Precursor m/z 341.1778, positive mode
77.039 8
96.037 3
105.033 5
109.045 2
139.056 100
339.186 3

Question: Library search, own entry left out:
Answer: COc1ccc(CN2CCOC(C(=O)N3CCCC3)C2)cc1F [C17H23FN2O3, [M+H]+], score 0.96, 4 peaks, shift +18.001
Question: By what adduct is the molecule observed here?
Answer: [M+H]+
Question: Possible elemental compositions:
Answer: C19H21FN4O (+1.7 ppm), C14H21F5N4 (+5.5 ppm), C21H24O4 (+9.0 ppm); 43 CHNOPSFCl formulas within 10 ppm
Question: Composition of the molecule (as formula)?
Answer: C19H21FN4O
Question: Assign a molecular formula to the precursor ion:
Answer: C19H22FN4O+
Question: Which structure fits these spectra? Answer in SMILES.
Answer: COc1ccc(CNC2CCN(c3ccc(C#N)cn3)CC2)cc1F
Question: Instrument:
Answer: Bruker timsTOF Pro 2
Question: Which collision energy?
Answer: 20/40/60 eV combined
Question: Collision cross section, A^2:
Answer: 180.6
